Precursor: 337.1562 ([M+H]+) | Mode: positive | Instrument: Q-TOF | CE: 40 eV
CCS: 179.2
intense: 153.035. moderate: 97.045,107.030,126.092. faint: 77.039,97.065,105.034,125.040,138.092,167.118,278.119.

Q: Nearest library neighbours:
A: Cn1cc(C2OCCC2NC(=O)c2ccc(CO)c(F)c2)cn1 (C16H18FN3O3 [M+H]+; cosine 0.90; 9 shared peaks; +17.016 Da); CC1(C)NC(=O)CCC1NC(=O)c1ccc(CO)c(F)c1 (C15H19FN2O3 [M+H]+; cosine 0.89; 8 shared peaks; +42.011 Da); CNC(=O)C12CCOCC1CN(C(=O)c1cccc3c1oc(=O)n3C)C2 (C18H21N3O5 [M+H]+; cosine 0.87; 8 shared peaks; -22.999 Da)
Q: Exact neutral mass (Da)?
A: 336.1485
Q: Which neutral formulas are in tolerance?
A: C19H25ClO3 (-0.9 ppm), C17H21FN2O4 (+1.2 ppm), C10H18F6N6 (-2.4 ppm), C7H20ClF3N10 (-7.1 ppm); 51 CHNOPSFCl formulas within 10 ppm
Q: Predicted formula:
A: C17H21FN2O4
Q: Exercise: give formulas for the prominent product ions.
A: 167.118 C9H15N2O+; 153.035 C8H6FO2+; 126.092 C7H12NO+; 107.030 C7H4F+; 97.045 C6H6F+
Q: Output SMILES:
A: CNC(=O)C12CCOCC1CN(C(=O)c1ccc(CO)c(F)c1)C2
